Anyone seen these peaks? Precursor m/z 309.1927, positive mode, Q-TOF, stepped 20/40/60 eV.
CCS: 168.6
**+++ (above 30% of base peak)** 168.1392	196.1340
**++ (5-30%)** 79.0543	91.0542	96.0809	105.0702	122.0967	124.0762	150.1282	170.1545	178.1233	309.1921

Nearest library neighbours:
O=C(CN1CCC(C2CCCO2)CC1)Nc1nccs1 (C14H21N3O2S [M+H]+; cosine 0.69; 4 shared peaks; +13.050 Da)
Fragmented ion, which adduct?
[M+H]+
Q: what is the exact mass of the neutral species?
308.1848
Formula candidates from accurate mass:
C15H24N4O3 (+1.9 ppm), C15H32O2S2 (+3.4 ppm), C10H22F2N8O (-9.9 ppm); 15 CHNOPSFCl formulas within 10 ppm
Assigned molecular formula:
C15H24N4O3
Write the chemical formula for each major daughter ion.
196.1340 C11H18NO2+; 178.1233 C11H16NO+; 170.1545 C10H20NO+; 168.1392 C10H18NO+; 150.1282 C10H16N+; 122.0967 C8H12N+; 105.0702 C8H9+; 96.0809 C6H10N+
What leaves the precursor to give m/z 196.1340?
C4H7N3O
What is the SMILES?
Cc1nonc1CNC(=O)N1CCCC(CC2CCOC2)C1
What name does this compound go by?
N-[(4-methyl-1,2,5-oxadiazol-3-yl)methyl]-3-[(oxolan-3-yl)methyl]piperidine-1-carboxamide
